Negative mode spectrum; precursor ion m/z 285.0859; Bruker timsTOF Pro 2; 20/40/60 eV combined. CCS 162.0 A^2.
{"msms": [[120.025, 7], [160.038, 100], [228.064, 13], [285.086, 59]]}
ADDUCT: [M-H]-
NEUTRAL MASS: 286.0929
CANDIDATE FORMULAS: C8H19FN4O2S2 (-0.6 ppm), C13H13F3N2O2 (+0.9 ppm), C6H13F3N8S (-1.5 ppm), C18H16ClF (+2.5 ppm); 37 CHNOPSFCl formulas within 10 ppm
FORMULA: C13H13F3N2O2
SMILES: c1ccc(C(F)(F)F)cc1NC(=O)C1(C(=O)NC)CC1
